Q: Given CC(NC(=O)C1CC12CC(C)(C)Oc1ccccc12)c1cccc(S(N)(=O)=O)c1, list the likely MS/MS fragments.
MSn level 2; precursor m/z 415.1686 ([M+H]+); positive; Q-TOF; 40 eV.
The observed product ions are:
Intense, > 30 %	131.0495 [C9H7O+]; 176.0709 [C10H10NO2+]; 184.0428 [C8H10NO2S+]
Moderate, 5–30 %	103.0546 [C8H7+]; 105.0697 [C8H9+]; 133.0653 [C9H9O+]; 148.0760 [C9H10NO+]; 159.0443 [C10H7O2+]; 167.0162 [C8H7O2S+]; 173.0961 [C12H13O+]; 187.1118 [C13H15O+]; 215.1074 [C14H15O2+]
